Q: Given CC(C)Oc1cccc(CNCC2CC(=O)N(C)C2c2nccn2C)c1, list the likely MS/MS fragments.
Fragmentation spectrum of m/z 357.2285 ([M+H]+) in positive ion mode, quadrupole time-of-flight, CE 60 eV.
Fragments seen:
m/z (Th)       rel_int (%)    ion
107.0503       100            C7H7O+
121.0770       41             C7H9N2+
77.0399        22             C6H5+
83.0617        12             C4H7N2+
149.0971       7              C10H13O+
79.0555        7              C6H7+
149.0716       6              C8H9N2O+
106.0535       3              C6H6N2+
CCS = 186.6
